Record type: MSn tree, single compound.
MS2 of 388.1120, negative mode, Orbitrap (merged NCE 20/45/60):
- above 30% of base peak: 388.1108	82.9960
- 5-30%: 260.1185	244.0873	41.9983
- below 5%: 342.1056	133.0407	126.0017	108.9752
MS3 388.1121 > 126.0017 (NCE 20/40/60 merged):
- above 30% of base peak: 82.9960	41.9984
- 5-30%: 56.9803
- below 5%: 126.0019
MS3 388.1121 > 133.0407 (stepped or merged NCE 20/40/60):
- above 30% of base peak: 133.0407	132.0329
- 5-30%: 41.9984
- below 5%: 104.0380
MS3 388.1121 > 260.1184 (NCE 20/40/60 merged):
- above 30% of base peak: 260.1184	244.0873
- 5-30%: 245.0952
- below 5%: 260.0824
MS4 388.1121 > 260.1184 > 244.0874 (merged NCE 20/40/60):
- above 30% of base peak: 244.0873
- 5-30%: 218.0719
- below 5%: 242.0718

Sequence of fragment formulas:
C22H18N3O2S- -(C17H14N2O)-> C5H4NOS-
C22H18N3O2S- -(C5H4O2S)-> C17H14N3- -(CH4)-> C16H10N3-
Q: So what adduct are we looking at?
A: [M-H]-
Q: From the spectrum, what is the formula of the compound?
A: C22H19N3O2S
Q: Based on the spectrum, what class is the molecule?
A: Benzenoids > Benzene and substituted derivatives > Anilides
Q: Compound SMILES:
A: c1ccc2[nH]c(=O)c(-c3cc(C(C)C)ccc3NC(=O)c3cccs3)nc2c1
